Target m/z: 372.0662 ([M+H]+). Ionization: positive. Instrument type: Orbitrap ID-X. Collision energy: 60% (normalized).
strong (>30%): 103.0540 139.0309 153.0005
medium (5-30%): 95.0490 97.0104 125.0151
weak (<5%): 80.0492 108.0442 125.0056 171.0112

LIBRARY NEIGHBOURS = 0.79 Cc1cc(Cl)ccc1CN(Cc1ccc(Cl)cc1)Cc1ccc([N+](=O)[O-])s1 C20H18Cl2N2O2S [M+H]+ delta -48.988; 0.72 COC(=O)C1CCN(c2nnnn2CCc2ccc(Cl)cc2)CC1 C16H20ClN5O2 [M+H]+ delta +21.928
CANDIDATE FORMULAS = C15H18NO6PS (-0.9 ppm), C16H18ClNO5S (-1.3 ppm), C12H12Cl2FN9 (+3.4 ppm), C13H9F4N7S (+3.5 ppm); 76 CHNOPSFCl formulas within 5 ppm
FORMULA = C16H18ClNO5S
PRECURSOR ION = C16H19ClNO5S+
FRAGMENTS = 153.0005 C7H5O2S+, 139.0309 C8H8Cl+, 125.0151 C7H6Cl+, 103.0540 C8H7+, 97.0104 C5H5S+
DIAGNOSTIC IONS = 125.0151 = chlorobenzyl
GROUPS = carboxylic acid; amide; sulfone; benzene ring; aryl chloride
SMILES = O=C(O)C1CCS(=O)(=O)C12CN(C(=O)CCc1ccccc1Cl)C2
NAME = 2-[3-(2-chlorophenyl)propanoyl]-5,5-dioxo-5lambda6-thia-2-azaspiro[3.4]octane-8-carboxylic acid
